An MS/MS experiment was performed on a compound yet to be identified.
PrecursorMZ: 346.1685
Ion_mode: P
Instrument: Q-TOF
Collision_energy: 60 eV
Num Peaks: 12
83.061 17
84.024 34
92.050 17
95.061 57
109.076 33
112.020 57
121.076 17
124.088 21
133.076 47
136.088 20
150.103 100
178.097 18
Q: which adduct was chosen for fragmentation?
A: [M+H]+
Q: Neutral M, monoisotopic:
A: 345.1601
Q: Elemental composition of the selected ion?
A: C17H21FN5O2+
Q: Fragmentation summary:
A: 178.097 C9H12N3O+, 133.076 C8H9N2+, 121.076 C7H9N2+, 112.020 C5H3FNO+, 109.076 C6H9N2+, 95.061 C5H7N2+, 84.024 C4H3FN+, 83.061 C4H7N2+
Q: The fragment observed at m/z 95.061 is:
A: C5H7N2+
Q: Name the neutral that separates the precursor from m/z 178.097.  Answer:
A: C8H9FN2O
Q: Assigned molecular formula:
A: C17H20FN5O2
Q: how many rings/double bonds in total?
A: 10
Q: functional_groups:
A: amide; lactam; pyrazole; aryl fluoride
Q: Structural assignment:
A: Cn1nccc1C1C(NC(=O)c2cc(F)c[nH]2)CCC(=O)N1C1CC1
